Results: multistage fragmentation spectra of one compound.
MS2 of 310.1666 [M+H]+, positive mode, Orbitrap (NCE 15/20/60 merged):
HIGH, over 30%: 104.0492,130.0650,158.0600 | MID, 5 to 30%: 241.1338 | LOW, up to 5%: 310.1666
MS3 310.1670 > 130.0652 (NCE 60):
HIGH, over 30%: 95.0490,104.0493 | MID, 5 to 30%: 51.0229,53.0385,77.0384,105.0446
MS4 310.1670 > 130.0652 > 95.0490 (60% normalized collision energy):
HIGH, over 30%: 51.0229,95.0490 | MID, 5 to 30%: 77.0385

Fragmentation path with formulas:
C17H20N5O+ -(C8H12N4O)-> C9H8N+
MolecularFormula:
C17H19N5O
Give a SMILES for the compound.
c1(-c2ccccc2)ncc(CN2CCCC(n3cncn3)C2)o1
